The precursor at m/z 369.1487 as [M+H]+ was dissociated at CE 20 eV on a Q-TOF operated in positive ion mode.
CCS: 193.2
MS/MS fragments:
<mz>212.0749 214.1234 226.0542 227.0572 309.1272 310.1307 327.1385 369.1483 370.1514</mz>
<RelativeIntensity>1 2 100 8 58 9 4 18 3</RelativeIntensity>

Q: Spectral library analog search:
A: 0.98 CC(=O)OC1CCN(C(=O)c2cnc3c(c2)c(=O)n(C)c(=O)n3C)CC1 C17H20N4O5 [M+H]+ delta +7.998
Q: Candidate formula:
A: C17H24N2O5S
Q: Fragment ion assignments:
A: 327.1385 C15H23N2O4S+; 309.1272 C15H21N2O3S+; 226.0542 C10H12NO3S+
Q: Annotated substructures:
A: ester; amide; sulfonamide; benzene ring; piperidine
Q: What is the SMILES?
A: CNS(=O)(=O)c1cc(C(=O)N2CCC(OC(C)=O)CC2)cc(C)c1C
